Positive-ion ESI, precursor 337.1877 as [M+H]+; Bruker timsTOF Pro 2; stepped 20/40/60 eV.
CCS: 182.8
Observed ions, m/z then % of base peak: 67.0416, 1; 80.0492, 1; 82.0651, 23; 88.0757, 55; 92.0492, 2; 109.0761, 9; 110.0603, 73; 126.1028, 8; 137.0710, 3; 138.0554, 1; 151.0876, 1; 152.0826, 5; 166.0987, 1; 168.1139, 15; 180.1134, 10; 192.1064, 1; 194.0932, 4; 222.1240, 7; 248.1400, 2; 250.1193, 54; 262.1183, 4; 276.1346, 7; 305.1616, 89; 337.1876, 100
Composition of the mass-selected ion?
C16H25N4O4+
Neutral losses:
CH4O (methanol) to 305.1616
Candidate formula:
C16H24N4O4
Identify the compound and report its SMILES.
COCCN1CC(C(=O)N2CCC(c3noc(C)n3)CC2)CC1=O
